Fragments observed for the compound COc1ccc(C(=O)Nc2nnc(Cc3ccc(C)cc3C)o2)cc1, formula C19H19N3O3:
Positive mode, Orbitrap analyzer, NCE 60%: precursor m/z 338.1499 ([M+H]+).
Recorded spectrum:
79.054   2%
92.025   3%
95.049   10%
105.044   4%
125.059   9%
135.044   100%
